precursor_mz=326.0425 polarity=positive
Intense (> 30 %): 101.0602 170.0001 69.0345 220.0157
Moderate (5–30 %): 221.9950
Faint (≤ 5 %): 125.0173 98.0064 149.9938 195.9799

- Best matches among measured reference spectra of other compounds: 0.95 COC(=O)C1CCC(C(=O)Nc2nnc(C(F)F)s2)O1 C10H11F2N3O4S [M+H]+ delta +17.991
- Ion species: [M+H]+
- Neutral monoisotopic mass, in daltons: 325.0344
- Give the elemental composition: C10H10F3N3O4S
- Assign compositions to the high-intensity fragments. 101.0602 C5H9O2+; 69.0345 C4H5O+
- Putative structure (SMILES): COC(=O)C1CCC(C(=O)Nc2nnc(C(F)(F)F)s2)O1
- Record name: methyl (2R,5S)-5-{[5-(trifluoromethyl)-1,3,4-thiadiazol-2-yl]carbamoyl}oxolane-2-carboxylate
- Instrument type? Bruker timsTOF Pro 2
- Collision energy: 40 eV
- Collision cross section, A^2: 161.7
